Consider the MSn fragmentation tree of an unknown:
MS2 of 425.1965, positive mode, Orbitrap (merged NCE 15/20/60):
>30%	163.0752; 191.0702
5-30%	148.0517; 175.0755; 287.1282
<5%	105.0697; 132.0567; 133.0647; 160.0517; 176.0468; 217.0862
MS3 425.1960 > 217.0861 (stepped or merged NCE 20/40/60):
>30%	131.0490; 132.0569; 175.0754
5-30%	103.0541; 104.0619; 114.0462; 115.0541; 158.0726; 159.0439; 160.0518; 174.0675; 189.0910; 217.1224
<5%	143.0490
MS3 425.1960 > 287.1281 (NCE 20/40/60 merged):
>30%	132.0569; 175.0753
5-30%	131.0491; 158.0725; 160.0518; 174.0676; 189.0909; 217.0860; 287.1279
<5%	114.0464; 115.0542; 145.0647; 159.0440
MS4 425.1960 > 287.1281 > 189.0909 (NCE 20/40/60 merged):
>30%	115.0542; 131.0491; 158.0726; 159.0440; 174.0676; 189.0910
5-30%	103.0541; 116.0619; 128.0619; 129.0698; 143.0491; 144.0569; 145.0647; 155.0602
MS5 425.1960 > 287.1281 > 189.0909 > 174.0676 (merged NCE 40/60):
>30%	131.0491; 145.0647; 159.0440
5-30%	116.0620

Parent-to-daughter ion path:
C25H29O6+ -(C12H16O3)-> C13H13O3+
C25H29O6+ -(C8H10O2)-> C17H19O4+ -(C5H6O2)-> C12H13O2+ -(CH3)-> C11H10O2+
Q: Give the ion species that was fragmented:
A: [M+H]+
Q: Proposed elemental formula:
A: C25H28O6
Q: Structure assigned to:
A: FLLL31
Q: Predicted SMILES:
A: COc1ccc(C=CC(=O)C(C)(C)C(=O)C=Cc2ccc(OC)c(OC)c2)cc1OC
